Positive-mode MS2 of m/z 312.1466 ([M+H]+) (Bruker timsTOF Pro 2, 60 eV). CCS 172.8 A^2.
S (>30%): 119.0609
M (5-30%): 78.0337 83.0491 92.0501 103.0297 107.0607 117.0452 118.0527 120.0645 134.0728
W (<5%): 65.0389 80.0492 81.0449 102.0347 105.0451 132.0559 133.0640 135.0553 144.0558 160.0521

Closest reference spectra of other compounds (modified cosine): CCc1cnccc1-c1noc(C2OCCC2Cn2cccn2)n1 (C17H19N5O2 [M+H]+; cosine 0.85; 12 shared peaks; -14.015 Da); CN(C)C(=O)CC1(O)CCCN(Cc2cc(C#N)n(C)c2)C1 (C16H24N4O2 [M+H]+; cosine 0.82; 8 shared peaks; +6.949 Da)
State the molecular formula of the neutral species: C16H17N5O2
Number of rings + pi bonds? 11
SMILES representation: Cc1ncccc1-c1noc(C2OCCC2Cn2cccn2)n1
